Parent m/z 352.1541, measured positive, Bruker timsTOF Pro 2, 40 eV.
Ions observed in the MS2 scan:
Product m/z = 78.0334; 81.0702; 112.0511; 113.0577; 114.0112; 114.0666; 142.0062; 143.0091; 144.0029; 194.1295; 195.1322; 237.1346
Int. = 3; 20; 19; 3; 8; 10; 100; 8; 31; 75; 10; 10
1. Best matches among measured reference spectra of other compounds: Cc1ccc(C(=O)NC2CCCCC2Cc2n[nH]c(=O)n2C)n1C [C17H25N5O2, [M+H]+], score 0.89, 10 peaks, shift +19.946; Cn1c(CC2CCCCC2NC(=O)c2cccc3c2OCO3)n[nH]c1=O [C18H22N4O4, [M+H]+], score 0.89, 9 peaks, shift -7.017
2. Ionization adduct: [M+H]+
3. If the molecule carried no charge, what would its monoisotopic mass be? 351.1462
4. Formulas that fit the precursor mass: C13H23ClFN5O3 (-1.5 ppm), C16H22ClN5O2 (+1.8 ppm), C19H26FNS2 (-6.4 ppm), C13H22FN3O7 (+7.5 ppm); 60 CHNOPSFCl formulas within 10 ppm
5. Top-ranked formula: C16H22ClN5O2
6. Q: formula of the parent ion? C16H23ClN5O2+
7. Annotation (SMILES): Cn1cc(Cl)cc1C(=O)NC1CCCCC1Cc1n[nH]c(=O)n1C
